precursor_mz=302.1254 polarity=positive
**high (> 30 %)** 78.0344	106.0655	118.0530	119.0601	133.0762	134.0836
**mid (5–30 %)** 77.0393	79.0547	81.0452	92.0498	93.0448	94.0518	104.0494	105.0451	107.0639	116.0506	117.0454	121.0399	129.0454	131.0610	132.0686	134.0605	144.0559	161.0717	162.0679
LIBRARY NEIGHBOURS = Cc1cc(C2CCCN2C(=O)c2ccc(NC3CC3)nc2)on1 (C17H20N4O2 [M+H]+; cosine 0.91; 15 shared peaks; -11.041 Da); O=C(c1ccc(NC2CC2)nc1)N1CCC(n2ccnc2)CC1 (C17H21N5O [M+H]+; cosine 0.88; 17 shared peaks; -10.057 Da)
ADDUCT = [M+H]+
FORMULA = C14H15N5O3
FRAGMENTS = 134.0836 C8H10N2+, 133.0762 C8H9N2+, 119.0601 C7H7N2+, 118.0530 C7H6N2+, 78.0344 C5H4N+
NAME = 2-{4-[6-(cyclopropylamino)pyridine-3-amido]-1H-pyrazol-1-yl}acetic acid
SMILES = O=C(O)Cn1cc(NC(=O)c2ccc(NC3CC3)nc2)cn1
INSTRUMENT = Bruker timsTOF Pro 2
COLLISION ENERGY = 60 eV
CCS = 168.2
